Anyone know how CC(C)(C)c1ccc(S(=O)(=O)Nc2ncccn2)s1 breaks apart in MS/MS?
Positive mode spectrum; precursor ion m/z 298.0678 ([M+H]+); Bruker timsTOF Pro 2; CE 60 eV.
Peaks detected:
[67.0294 203]
[77.0391 554]
[79.0545 316]
[91.0550 999]
[93.0705 293]
[97.0119 231]
[111.0273 227]
[127.0591 439]
CCS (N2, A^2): 168.4
